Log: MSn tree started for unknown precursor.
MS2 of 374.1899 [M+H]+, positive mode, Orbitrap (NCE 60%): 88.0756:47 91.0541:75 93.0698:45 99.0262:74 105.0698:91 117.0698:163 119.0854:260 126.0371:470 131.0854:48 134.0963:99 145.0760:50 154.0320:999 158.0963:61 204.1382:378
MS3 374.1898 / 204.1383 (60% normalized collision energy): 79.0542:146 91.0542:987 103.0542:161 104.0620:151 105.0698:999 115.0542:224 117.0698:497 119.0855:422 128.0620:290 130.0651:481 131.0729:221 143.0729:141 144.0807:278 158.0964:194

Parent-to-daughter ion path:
C20H28N3O2S+, minus C7H10N2OS gives C13H18NO+
Formula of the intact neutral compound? C20H27N3O2S. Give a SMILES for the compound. CCc1csc(CC(=O)NC(CN2CCOCC2)c2ccc(C)cc2)n1.
